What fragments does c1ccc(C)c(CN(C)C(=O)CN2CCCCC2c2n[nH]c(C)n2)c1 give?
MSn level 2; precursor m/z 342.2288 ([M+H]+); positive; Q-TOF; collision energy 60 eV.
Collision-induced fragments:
major: 96.081 [C6H10N+] / 105.071 [C8H9+] / 136.088 [C7H10N3+] / 150.104 [C8H12N3+] / 179.130 [C9H15N4+]. moderate: 122.072 [C6H8N3+] / 134.072 [C7H8N3+] / 148.088 [C8H10N3+].
CCS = 183.0
